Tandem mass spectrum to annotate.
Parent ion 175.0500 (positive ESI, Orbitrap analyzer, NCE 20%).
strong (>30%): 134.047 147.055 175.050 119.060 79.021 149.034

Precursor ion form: [M+H-H2O]+. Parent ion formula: C9H7N2O2+. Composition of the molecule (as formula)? C9H8N2O3. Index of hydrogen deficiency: 7. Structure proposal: COc1ccn2ccnc2c1C(=O)O. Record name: 7-METHOXYIMIDAZO[1,2-A]PYRIDINE-8-CARBOXYLIC ACID.
